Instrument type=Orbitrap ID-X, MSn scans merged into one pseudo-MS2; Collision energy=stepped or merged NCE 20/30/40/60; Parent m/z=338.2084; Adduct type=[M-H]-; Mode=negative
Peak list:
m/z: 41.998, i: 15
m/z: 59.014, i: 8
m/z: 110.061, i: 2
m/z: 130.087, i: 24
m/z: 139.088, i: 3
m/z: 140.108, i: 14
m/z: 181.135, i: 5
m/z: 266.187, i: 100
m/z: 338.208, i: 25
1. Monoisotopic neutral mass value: 339.2158
2. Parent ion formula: C17H28N3O4-
3. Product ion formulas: 266.187 C14H24N3O2-; 181.135 C10H17N2O-; 140.108 C8H14NO-; 139.088 C7H11N2O-; 130.087 C6H12NO2-; 59.014 C2H3O2-; 41.998 CNO-
4. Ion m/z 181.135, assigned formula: C10H17N2O-
5. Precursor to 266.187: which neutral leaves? C3H4O2
6. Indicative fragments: 59.014 = acetate or sugar cross-ring ion; 41.998 = cyanate
7. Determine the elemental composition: C17H29N3O4
8. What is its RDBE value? 5
9. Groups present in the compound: carboxylic acid; amide; urea; piperidine; pyrrolidine
10. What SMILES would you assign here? CC(C)N(CCC(=O)O)C(=O)C1CCCN(C(=O)N2CCCC2)C1
